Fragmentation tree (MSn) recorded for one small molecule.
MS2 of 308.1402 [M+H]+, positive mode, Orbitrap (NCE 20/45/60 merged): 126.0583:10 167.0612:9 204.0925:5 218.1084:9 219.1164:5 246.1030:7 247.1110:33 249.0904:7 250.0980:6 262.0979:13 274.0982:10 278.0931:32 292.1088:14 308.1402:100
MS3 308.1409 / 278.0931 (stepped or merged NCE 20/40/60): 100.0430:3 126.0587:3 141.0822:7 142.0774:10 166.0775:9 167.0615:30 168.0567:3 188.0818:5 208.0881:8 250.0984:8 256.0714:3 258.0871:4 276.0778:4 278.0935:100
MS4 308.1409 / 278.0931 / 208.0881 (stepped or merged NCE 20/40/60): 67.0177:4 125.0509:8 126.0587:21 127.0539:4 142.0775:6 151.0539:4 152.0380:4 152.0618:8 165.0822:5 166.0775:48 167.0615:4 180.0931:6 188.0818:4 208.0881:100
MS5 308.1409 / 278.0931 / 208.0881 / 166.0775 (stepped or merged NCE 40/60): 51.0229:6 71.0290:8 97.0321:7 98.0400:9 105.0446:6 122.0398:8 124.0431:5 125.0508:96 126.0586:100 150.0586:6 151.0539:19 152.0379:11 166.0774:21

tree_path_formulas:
C15H19FN3O3+, minus C2H6 gives C13H13FN3O3+
Composition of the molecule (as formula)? C15H18FN3O3
Structure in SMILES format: c1(F)c(CC)ncnc1Nc1cc(OC)c(OC)c(OC)c1
